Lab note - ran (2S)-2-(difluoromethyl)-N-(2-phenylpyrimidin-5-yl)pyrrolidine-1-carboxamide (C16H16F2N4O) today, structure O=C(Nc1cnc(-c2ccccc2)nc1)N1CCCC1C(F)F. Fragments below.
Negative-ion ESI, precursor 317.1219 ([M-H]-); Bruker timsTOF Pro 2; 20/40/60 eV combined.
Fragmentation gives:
317.122|39 C16H15F2N4O-
297.116|100 C16H14FN4O-
277.110|44 C16H13N4O-
234.104|14
220.089|6
196.052|13 C11H6N3O-
194.073|3
170.072|4 C10H8N3-
155.062|5 C10H7N2-
100.057|11 C5H7FN-
Ion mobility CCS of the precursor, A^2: 175.6
